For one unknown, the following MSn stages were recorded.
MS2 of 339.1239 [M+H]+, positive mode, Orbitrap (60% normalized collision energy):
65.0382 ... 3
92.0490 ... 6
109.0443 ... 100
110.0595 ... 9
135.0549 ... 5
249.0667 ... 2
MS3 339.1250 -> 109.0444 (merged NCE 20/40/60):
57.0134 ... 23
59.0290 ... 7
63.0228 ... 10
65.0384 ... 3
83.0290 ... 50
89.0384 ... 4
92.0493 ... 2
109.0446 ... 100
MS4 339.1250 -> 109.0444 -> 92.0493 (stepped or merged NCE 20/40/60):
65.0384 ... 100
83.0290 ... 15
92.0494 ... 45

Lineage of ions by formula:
C18H16FN4O2+ -(C11H10N4O2)-> C7H6F+
- Which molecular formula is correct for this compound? C18H15FN4O2
- Best-matching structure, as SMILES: Cc1cccc(NC(=O)c2ccc(=O)n(Cc3cccc(F)c3)n2)n1
